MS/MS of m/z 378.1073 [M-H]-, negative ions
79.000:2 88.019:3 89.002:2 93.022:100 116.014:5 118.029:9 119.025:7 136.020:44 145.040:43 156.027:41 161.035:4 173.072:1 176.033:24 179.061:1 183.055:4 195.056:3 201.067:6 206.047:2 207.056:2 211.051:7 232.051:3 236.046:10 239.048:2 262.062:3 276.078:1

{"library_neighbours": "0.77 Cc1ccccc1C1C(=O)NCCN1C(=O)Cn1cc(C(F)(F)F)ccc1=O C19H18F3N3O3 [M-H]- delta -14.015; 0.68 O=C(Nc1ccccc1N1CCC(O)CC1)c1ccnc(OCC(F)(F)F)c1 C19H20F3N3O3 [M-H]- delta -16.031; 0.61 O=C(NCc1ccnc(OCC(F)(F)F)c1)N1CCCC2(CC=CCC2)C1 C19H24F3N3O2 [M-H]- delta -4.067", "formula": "C18H16F3N3O3", "groups": "amide, benzene ring, pyridine, trifluoromethyl", "smiles": "C(=O)(Nc1ccccc1C(=O)NC1CC1)c1ccnc(OCC(F)(F)F)c1", "instrument": "Bruker timsTOF Pro 2", "collision_energy": "60 eV", "ccs": "186.3"}
